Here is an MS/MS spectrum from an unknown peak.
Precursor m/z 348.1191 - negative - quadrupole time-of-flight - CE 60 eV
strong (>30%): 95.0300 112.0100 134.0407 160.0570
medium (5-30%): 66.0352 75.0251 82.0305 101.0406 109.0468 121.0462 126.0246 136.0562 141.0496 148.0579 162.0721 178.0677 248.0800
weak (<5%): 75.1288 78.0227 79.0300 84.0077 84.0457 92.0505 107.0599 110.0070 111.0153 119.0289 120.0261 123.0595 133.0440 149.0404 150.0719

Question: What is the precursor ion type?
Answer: [M-H]-
Question: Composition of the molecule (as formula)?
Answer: C17H20FN3O2S
Question: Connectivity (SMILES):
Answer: CCc1nc(NC(=O)N2CC(O)CC2c2cccc(F)c2)sc1C
